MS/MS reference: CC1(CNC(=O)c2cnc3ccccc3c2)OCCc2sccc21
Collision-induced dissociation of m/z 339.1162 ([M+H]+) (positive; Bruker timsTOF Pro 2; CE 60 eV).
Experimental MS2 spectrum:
129.0575 100
128.0498 95
101.0389 16
156.0447 11
131.0858 11
158.0602 10
153.0372 8
173.0707 8
91.0543 6
134.0191 6
97.0112 5
159.0806 5
CCS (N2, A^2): 180.6
